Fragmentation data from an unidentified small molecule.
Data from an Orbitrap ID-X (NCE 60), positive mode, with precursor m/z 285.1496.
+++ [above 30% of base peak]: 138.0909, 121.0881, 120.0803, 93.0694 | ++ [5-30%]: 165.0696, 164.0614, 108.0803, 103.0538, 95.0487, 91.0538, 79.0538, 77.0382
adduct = [M+H]+
neutral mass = 284.1437
precursor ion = C16H18FN4+
fragments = 164.0614 C8H7FN3+, 120.0803 C8H10N+, 108.0803 C7H10N+, 91.0538 C7H7+, 77.0382 C6H5+
diagnostic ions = 77.0382 = phenyl
formula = C16H17FN4
rdbe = 10
groups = aniline nitrogen, benzene ring, pyridine, imidazole, aryl fluoride
smiles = Cc1ccc(CNc2nc3ccc(F)cc3n2C)nc1C
